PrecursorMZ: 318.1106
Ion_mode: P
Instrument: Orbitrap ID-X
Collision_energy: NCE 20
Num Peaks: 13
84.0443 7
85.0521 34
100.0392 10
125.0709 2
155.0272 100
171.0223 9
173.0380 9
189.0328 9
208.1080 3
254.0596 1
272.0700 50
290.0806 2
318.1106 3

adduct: [M+H]+
formula: C12H19N3O5S
precursor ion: C12H20N3O5S+
smiles: CCOC(=O)c1cn(CC)nc1S(=O)(=O)N1CCOCC1
